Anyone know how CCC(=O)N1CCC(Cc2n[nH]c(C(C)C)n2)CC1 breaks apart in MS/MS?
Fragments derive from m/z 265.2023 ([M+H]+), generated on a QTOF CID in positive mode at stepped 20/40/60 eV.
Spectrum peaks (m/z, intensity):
strong (>30%): 265.203 209.176 192.150
medium (5-30%): 180.150 176.119 150.103 138.103 125.095
weak (<5%): 207.161 177.126 164.119 126.102 124.087 123.082 122.072 110.072
